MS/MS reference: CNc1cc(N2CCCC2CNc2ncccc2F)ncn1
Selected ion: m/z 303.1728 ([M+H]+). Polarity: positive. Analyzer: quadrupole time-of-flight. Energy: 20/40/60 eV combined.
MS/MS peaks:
mz 81.0454 intens 13 <C4H5N2+>
mz 125.0515 intens 3 <C6H6FN2+>
mz 137.0827 intens 24 <C6H9N4+>
mz 149.0851 intens 7
mz 151.0669 intens 2 <C8H8FN2+>
mz 163.0982 intens 18 <C8H11N4+>
mz 164.1187 intens 2 <C9H14N3+>
mz 191.1296 intens 100 <C10H15N4+>
mz 303.1735 intens 97 <C15H20FN6+>
